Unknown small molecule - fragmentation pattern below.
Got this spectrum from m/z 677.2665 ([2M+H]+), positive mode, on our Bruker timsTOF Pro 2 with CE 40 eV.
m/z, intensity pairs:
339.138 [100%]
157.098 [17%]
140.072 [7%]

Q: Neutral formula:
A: C16H22N2O4S
Q: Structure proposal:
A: CC(NC(=O)C1CCN(C)C(=O)C1)c1ccc(S(C)(=O)=O)cc1
